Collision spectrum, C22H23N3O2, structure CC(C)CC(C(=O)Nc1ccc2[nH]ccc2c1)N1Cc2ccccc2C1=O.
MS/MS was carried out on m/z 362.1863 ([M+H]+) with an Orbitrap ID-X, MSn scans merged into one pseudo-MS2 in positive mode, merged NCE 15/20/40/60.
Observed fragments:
ABUNDANT (>30%): m/z 146.0600 [C9H8NO+] / 160.0757 [C10H10NO+] / 202.1226 [C13H16NO+] / 230.1175 [C14H16NO2+]
LESS ABUNDANT (5-30%): m/z 65.0385 [C5H5+] / 91.0542 [C7H7+] / 119.0491 [C8H7O+] / 132.0444 [C8H6NO+] / 134.0601 [C8H8NO+]
LOW ABUNDANCE (<5%): m/z 41.0386 [C3H5+] / 43.0543 [C3H7+] / 69.0698 [C5H9+] / 89.0385 [C7H5+] / 90.0463 [C7H6+] / 104.0494 [C7H6N+] / 116.0495 [C8H6N+]
